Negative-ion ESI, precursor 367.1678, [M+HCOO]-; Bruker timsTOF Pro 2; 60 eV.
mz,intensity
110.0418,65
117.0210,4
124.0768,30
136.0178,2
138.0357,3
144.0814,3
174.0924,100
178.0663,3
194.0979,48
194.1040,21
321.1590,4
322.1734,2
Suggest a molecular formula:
C17H23FN2O3
2D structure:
CC(C)(C)C(=O)Nc1ccc(F)c(C(=O)NC2CCCOC2)c1
Exam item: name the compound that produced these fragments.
5-(2,2-dimethylpropanamido)-2-fluoro-N-(oxan-3-yl)benzamide
